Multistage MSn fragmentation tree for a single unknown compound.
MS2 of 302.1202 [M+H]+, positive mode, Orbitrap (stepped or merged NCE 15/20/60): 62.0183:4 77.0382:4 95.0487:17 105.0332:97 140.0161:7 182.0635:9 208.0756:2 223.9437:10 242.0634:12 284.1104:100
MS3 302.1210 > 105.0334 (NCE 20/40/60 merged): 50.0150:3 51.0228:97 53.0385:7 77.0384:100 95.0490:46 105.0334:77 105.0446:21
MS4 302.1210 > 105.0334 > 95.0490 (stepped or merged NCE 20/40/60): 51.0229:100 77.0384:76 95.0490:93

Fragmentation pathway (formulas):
C17H20NO2S+ -(C10H15NOS)-> C7H5O+
Candidate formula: C17H19NO2S. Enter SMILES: c1cccc(C(=O)CC(O)c2cccn(C(C)C)c2=S)c1.
